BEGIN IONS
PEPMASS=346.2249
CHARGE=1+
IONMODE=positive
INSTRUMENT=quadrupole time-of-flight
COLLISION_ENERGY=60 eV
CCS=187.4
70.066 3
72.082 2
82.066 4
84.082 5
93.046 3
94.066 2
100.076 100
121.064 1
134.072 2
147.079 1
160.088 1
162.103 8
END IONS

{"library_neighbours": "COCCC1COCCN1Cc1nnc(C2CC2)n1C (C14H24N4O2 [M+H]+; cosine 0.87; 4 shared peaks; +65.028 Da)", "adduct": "[M+H]+", "candidate_formulas": "C10H29ClFN9O (+2.5 ppm), C9H29FN9O2P (+3.0 ppm), C18H27N5O2 (+3.3 ppm), C18H35NOS2 (+4.7 ppm), C15H31ClF3N3 (+5.1 ppm); 17 CHNOPSFCl formulas within 10 ppm", "formula": "C18H27N5O2", "diagnostic_ions": "100.076 = methylene-morpholinium; 70.066 = pyrrolinium (proline/pyrrolidine immonium)", "smiles": "O=C(C1CCCN1Cc1nnc(C2CC2)n1C1CC1)N1CCOCC1"}
